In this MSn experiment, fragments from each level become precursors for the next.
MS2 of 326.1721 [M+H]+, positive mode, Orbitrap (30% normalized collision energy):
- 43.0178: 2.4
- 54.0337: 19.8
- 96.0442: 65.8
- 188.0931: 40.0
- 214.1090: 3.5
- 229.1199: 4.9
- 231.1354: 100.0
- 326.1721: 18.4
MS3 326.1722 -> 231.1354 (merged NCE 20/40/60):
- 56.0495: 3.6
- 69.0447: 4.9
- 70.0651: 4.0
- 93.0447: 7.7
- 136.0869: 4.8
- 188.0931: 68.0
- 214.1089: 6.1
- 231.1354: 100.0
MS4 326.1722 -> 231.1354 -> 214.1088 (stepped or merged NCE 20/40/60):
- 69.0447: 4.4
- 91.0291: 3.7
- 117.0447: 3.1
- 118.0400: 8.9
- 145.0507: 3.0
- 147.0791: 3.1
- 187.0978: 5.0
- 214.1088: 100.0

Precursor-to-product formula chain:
C16H20N7O+ -(C5H5NO)-> C11H15N6+ -(H3N)-> C11H12N5+
1. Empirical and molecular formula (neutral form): C16H19N7O
2. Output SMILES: Cc1oncc1CN1CCN(c2cc(-n3cccn3)ncn2)CC1
